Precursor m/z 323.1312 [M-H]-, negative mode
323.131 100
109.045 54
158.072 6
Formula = C18H17FN4O
Precursor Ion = C18H16FN4O-
Fragments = 158.072 C9H8N3-, 109.045 C7H6F-
Smiles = c1(CC(=O)NCc2cc(-c3ccccn3)nn2C)ccc(F)cc1
Instrument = Orbitrap ID-X
Collision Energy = NCE 20
